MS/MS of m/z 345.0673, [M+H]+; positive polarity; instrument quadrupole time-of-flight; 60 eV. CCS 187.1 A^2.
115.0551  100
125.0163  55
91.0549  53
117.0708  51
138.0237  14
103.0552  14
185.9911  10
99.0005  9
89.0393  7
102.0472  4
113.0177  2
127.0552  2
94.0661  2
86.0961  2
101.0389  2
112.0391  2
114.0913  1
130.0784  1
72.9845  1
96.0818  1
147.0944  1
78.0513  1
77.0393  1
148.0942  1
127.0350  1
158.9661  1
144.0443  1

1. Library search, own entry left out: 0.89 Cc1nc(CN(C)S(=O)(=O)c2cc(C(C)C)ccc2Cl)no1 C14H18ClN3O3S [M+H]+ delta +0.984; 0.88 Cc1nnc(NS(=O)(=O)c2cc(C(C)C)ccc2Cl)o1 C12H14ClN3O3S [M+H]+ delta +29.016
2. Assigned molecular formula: C14H17ClN2O4S
3. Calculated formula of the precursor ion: C14H18ClN2O4S+
4. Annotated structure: CC(C)c1ccc(Cl)c(S(=O)(=O)NC2CC(=O)N(C)C2=O)c1
